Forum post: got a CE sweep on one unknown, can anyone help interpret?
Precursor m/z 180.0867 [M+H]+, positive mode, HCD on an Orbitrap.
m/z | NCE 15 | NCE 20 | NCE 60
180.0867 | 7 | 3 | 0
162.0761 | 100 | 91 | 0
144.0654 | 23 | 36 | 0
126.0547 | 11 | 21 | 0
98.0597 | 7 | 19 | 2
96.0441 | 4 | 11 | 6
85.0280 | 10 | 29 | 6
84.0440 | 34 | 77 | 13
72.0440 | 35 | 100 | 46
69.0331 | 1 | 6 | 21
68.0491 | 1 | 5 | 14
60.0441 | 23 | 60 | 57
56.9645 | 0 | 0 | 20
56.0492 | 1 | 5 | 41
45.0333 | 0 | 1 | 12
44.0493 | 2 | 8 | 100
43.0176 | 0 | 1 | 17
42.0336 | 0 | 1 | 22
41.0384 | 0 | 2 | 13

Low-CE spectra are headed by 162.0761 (C6H12NO4+); high-CE spectra are headed by 44.0493 (C2H6N+).
Determine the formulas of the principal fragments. 162.0761 C6H12NO4+, 144.0654 C6H10NO3+, 126.0547 C6H8NO2+, 98.0597 C5H8NO+, 96.0441 C5H6NO+, 85.0280 C4H5O2+, 84.0440 C4H6NO+, 72.0440 C3H6NO+
Composition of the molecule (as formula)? C6H13NO5
Where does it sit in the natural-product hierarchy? Carbohydrates; Aminosugars and aminoglycosides
Compound: (2R,3R,4S,5R)-2-amino-3,4,5,6-tetrahydroxyhexanal
Resolved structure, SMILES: C(=O)C(N)C(O)C(O)C(O)CO
Where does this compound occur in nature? Escherichia coli
